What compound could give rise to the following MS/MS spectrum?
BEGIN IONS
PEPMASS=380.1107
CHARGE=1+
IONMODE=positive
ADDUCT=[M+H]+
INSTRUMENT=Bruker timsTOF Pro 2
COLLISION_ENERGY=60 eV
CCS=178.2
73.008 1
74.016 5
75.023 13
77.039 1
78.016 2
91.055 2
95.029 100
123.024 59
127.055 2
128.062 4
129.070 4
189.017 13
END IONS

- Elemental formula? C19H16F3NO4
- Propose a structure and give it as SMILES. O=C(O)C1CN(C(=O)c2ccccc2OC(F)(F)F)CC1c1ccccc1
